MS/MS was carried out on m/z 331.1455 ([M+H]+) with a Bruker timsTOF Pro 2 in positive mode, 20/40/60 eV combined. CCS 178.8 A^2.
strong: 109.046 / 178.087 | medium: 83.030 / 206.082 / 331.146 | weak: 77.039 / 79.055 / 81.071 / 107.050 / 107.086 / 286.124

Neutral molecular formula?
C18H19FN2O3
Annotation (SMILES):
CC(C(=O)NCc1ccc(F)cc1)N1C(=O)C2CC=CCC2C1=O
